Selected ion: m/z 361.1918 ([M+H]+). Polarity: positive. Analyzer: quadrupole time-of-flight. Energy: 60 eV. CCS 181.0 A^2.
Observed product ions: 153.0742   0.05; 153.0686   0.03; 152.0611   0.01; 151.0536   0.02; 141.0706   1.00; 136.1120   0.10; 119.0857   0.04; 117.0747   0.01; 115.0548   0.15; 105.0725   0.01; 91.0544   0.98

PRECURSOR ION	C23H25N2O2+
FORMULA	C23H24N2O2
GROUPS	amide; benzene ring
SMILES	O=C(CNC(=O)Cc1cccc2ccccc12)NCCCc1ccccc1
